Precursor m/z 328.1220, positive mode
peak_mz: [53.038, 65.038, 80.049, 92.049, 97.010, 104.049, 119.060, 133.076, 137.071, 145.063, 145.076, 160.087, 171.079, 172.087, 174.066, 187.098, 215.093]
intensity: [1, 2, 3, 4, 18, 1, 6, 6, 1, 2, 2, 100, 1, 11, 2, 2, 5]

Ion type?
[M+H]+
Which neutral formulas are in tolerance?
C14H19FN3O3P (-0.3 ppm), C16H17N5OS (-2.0 ppm), C9H19F5N3O2P (+3.7 ppm); 23 CHNOPSFCl formulas within 5 ppm
What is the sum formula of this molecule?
C16H17N5OS
Which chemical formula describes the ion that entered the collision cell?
C16H18N5OS+
Structure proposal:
n12nc(C)cc1ncc1c2CCN(C(=O)NCc2cccs2)C1
Which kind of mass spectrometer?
Orbitrap ID-X
Energy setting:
NCE 60
